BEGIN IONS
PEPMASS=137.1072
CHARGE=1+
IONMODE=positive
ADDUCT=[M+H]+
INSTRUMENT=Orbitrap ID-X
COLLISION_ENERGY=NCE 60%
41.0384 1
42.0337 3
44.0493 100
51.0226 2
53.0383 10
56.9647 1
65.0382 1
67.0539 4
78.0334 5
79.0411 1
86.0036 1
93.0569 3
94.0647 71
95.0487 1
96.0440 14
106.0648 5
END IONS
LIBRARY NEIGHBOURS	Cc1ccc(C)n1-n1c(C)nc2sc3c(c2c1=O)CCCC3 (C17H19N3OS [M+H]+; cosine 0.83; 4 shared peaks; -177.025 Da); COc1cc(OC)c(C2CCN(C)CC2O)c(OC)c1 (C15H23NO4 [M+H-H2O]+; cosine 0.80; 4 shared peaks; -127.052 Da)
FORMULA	C8H12N2
FRAGMENTS	106.0648 C7H8N+; 94.0647 C6H8N+; 78.0334 C5H4N+; 44.0493 C2H6N+; 42.0337 C2H4N+
NEUTRAL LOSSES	CH5N (methylamine) to 106.0648
SMILES	CNCCc1ccccn1
NAME	betahistine
REPORTED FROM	Caenorhabditis elegans
